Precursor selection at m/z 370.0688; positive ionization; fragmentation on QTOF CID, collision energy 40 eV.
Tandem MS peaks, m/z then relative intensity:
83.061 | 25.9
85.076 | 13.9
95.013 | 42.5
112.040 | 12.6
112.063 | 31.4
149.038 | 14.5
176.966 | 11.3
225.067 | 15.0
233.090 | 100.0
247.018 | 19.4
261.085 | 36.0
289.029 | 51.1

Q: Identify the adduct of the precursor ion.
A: [M+H]+
Q: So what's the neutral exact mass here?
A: 369.0606
Q: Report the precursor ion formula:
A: C12H15F3N3O5S+
Q: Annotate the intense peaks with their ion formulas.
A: 112.063 C5H8N2O+, 95.013 C5H3O2+, 83.061 C4H7N2+
Q: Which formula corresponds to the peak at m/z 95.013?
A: C5H3O2+
Q: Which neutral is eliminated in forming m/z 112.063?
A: C7H7F3NO4S
Q: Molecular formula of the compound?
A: C12H14F3N3O5S
Q: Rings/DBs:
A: 6
Q: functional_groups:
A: amide; sulfonamide; piperazine; furan; trifluoromethyl
Q: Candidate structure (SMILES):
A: NC(=O)c1ccc(S(=O)(=O)N2CCN(C(=O)CC(F)(F)F)CC2)o1
